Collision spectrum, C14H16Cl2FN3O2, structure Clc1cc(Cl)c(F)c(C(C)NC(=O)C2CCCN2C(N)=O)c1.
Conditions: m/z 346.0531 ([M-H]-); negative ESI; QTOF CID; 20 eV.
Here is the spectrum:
```text
178.0065 ... 10 = C9H5ClNO-
212.9755 ... 25
213.9840 ... 100
256.0307 ... 14
303.0477 ... 20 = C13H14Cl2FN2O-
```
Collision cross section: 177.8
